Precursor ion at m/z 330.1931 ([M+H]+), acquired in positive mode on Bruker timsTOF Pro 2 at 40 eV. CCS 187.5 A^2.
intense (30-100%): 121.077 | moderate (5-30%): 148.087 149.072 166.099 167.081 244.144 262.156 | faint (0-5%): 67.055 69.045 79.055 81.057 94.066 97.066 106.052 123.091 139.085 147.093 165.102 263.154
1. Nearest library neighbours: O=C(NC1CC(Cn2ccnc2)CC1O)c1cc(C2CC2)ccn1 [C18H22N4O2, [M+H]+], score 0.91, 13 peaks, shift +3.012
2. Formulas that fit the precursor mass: C17H23N5O2 (+2.0 ppm), C16H27NO6 (+6.0 ppm), C14H24F5N3 (-9.8 ppm); 26 CHNOPSFCl formulas within 10 ppm
3. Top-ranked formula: C17H23N5O2
4. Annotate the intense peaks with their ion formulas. 166.099 C8H12N3O+; 148.087 C8H10N3+; 121.077 C7H9N2+
5. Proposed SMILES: N(C(=O)c1cc(N(C)C)ccn1)C1CC(Cn2ccnc2)CC1O
